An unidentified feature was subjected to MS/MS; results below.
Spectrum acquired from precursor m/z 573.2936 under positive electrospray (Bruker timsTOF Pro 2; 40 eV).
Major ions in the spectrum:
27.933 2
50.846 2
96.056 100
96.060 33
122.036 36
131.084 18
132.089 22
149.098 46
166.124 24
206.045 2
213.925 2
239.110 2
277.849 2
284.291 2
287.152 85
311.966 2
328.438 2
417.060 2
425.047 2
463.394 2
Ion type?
[2M+H]+
What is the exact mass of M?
286.1430
Can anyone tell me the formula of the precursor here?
C30H37N8O4+
Top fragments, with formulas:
287.152 C15H19N4O2+, 166.124 C10H16NO+, 131.084 C10H11+, 122.036 C5H4N3O+, 96.056 C4H6N3+
Label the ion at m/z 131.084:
C10H11+
Predicted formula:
C15H18N4O2
IHD?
9
Functional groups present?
alcohol; urea; benzene ring
Structure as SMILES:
O=C(Nc1ccnnc1)NC(CCCO)c1ccccc1
